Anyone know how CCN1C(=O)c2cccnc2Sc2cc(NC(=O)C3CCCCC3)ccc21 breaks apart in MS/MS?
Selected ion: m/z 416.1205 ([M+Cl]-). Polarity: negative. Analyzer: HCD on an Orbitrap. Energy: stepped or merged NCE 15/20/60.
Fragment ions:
380.144 / 100 (C21H22N3O2S-);
416.121 / 47;
268.018 / 28 (C13H6N3O2S-);
270.070 / 14;
211.087 / 9 (C13H11N2O-);
269.061 / 5;
41.998 / 5 (CNO-);
236.082 / 4 (C14H10N3O-)
